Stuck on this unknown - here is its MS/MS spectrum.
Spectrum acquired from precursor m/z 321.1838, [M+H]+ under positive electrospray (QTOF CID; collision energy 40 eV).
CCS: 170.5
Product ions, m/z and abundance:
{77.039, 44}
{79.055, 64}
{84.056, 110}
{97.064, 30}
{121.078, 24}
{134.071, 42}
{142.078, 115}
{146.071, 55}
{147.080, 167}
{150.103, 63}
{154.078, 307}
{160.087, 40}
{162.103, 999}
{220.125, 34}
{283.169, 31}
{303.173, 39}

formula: C15H21FN6O
smiles: CCc1ncnc(NCC2CC(c3nncn3C)CC2O)c1F
